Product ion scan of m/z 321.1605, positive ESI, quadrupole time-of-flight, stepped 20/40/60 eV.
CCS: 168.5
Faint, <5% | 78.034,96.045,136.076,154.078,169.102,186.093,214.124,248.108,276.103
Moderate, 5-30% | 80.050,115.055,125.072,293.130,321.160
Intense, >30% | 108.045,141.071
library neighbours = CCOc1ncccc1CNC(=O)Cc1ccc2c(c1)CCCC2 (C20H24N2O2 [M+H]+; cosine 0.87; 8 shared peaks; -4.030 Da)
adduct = [M+H]+
formula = C20H20N2O2
neutral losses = C2H4 (ethylene) to 293.130
smiles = CCOc1ncccc1CNC(=O)Cc1cccc2ccccc12
